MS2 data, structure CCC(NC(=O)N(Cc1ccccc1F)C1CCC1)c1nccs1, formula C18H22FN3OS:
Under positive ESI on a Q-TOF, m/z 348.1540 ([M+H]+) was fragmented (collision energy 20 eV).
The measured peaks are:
109.0452 14 = C7H6F+, 126.0377 24 = C6H8NS+, 169.0436 59 = C7H9N2OS+, 171.0400 4, 180.1189 100 = C11H15FN+,
348.1542 3 = C18H23FN3OS+
CCS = 178.2
